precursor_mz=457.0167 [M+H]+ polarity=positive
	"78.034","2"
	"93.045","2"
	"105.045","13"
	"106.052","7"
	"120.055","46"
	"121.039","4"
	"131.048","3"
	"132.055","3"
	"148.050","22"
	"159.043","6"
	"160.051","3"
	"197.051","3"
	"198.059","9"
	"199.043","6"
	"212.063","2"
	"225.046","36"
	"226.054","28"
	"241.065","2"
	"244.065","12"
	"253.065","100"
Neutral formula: C16H14FIN4O3
MS2 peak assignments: 159.043 C8H5N3O+, 148.050 C7H6N3O+, 132.055 C7H6N3+, 131.048 C7H5N3+
2D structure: O=C(NOCCO)c1ccc2cncn2c1Nc1ccc(I)cc1F
Which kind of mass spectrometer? Orbitrap ID-X
Which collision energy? 60% (normalized)
